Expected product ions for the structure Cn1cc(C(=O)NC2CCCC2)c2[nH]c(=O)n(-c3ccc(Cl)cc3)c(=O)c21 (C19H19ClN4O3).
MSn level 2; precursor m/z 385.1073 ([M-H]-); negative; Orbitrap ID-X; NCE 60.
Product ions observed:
41.9981 (17, CNO-), 52.0188 (10, C3H2N-), 93.0455 (12), 106.0169 (16), 121.0404 (46), 135.0436 (8), 147.0924 (7), 148.0152 (9), 149.0230 (10), 151.9907 (8), 163.0386 (40), 163.0875 (6), 164.0466 (6, C7H6N3O2-), 204.1144 (5), 206.1300 (73), 217.0859 (100), 232.1095 (8), 259.0157 (10), 274.0398 (18, C13H9ClN3O2-)
